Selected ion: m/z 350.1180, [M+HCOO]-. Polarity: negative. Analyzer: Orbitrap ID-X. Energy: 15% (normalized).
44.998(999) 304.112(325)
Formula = C15H19N3O2S
Fragments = 304.112 C15H18N3O2S-
Smiles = O=C(Cc1ccsc1)Nc1cnn(CC2CCCCO2)c1
